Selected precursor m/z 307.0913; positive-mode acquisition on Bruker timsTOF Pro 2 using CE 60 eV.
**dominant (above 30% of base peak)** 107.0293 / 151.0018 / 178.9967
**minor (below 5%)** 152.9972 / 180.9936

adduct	[M+H]+
formula	C15H15FN2O2S
smiles	c1cc(F)c2cc(C(=O)N3CCC(C(N)=O)CC3)sc2c1
